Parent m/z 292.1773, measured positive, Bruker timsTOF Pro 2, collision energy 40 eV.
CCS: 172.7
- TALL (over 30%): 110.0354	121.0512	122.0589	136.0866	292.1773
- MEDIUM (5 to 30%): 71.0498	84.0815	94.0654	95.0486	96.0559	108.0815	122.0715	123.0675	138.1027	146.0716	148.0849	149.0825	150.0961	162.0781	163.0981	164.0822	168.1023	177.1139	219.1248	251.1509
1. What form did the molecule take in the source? [M+H]+
2. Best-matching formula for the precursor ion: C14H22N5O2+
3. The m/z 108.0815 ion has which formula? C7H10N+
4. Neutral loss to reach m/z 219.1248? C3H7NO
5. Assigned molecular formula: C14H21N5O2
6. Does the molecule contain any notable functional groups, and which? methoxy; morpholine; pyrimidine
7. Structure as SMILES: c1(N2CC(COC)OC(C)(C)C2)cc2nncn2c(C)n1
8. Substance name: 6-(methoxymethyl)-2,2-dimethyl-4-{5-methyl-[1,2,4]triazolo[4,3-c]pyrimidin-7-yl}morpholine
